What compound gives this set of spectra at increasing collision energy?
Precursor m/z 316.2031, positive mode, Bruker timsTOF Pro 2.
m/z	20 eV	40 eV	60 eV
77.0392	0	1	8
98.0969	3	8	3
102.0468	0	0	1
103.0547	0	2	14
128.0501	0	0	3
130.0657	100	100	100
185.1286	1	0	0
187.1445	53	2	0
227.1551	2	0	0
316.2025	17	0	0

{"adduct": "[M+H]+", "formula": "C18H25N3O2", "smiles": "C(OC(=O)NCC)C1CCCCN1Cc1cccc2[nH]ccc12"}
